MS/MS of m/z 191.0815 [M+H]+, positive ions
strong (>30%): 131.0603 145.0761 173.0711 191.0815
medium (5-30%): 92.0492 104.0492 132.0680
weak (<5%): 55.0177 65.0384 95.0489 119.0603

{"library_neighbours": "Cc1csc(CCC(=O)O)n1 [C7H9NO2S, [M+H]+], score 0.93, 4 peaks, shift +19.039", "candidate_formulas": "C10H10N2O2 (0.0 ppm), C5H11ClN6 (+4.5 ppm)", "formula": "C10H10N2O2", "precursor_ion": "C10H11N2O2+", "fragments": "173.0711 C10H9N2O+, 145.0761 C9H9N2+, 131.0603 C8H7N2+", "class": "Organoheterocyclic compounds / Benzimidazoles", "smiles": "O=C(O)CCc1nc2ccccc2[nH]1", "name": "Procodazole", "instrument": "Orbitrap ID-X", "collision_energy": "merged NCE 20/45/60"}
